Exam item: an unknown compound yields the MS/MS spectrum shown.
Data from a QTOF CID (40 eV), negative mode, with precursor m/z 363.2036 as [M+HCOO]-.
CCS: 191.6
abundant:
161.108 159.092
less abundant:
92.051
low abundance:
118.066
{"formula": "C17H26N4O2", "smiles": "CC(C)C(=O)NCCNC(=O)N1CCC(Nc2ccccc2)C1"}
